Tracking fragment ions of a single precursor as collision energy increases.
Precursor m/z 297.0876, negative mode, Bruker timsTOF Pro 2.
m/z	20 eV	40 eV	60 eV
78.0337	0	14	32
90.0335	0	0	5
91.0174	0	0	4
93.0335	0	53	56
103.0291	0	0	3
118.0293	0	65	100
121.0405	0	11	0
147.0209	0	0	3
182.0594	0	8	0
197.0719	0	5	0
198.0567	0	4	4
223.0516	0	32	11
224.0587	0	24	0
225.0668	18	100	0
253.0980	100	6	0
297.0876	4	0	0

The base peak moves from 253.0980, C15H13N2O2-, at the lowest energy to 118.0293, C7H4NO-, at the highest.
{"adduct": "[M-H]-", "fragments": "253.0980 C15H13N2O2-, 225.0668 C13H9N2O2-, 224.0587 C13H8N2O2-, 223.0516 C13H7N2O2-, 121.0405 C6H5N2O-, 118.0293 C7H4NO-, 93.0335 C6H5O-, 78.0337 C5H4N-", "formula": "C16H14N2O4", "smiles": "C(=O)(NC1CCOc2ccccc21)c1ccc(C(=O)O)nc1"}
